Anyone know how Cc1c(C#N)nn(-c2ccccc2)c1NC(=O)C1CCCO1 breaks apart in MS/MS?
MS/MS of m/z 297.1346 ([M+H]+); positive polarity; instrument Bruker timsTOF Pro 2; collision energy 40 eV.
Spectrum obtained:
abundant (above 30% of base peak): 199.099 [C11H11N4+]; 146.084; 130.066; 145.077
less abundant (5-30%): 71.050 [C4H7O+]; 182.072 [C11H8N3+]; 155.061 [C10H7N2+]; 184.075; 172.088 [C10H10N3+]; 144.056 [C8H6N3+]; 225.077 [C12H9N4O+]; 132.069
